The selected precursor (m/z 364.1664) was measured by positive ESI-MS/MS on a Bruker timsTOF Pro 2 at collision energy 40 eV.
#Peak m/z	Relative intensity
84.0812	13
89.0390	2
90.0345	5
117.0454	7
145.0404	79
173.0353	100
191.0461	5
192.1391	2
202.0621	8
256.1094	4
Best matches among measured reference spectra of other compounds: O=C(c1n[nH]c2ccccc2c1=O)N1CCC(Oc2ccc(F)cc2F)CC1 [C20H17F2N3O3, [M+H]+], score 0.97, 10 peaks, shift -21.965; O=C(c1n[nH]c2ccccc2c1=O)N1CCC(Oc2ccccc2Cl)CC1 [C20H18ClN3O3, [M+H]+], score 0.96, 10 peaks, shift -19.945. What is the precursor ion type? [M+H]+. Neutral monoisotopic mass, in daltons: 363.1583. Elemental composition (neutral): C21H21N3O3. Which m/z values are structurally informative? 84.0812 = tetrahydropyridinium (piperidine type). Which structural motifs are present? amide; benzene ring; piperidine. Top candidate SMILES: c1(=O)c(C(=O)N2CCC(Oc3ccc(C)cc3)CC2)n[nH]c2ccccc12.
